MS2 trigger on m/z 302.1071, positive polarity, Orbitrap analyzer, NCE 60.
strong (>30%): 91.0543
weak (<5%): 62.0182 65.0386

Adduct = [M+H]+
Formula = C14H15N5OS
Smiles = Nc1ncn(Cc2ccccc2)c2nc(SCCO)nc1-2
